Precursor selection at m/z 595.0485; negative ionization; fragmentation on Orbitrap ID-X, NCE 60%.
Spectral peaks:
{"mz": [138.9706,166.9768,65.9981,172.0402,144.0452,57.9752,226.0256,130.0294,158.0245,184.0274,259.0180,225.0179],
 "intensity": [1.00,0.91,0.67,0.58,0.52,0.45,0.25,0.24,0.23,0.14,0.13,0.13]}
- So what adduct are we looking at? [M-H]-
- Formula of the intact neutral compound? C23H13F9N4O3S
- Can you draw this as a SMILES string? COc1cc(C=C(C#N)C(=O)Nc2nnc(C(F)(F)F)s2)ccc1OCc1ccc(C(F)(F)F)cc1C(F)(F)F
